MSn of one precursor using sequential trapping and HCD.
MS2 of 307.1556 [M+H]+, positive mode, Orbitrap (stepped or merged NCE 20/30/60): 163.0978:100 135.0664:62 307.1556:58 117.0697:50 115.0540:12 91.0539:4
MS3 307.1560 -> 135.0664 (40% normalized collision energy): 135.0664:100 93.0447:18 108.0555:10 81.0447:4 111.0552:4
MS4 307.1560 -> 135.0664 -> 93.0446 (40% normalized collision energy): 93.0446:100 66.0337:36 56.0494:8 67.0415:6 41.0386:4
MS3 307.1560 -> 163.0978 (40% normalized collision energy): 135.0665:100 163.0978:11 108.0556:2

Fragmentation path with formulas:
C18H19N4O+ -(C12H12O)-> C6H7N4+ -(CH2N2)-> C5H5N2+
C18H19N4O+ -(C10H8O)-> C8H11N4+
formula: C18H18N4O
smiles: CCn1c(NC(=O)C2Cc3ccccc3C2)nc2cccnc21
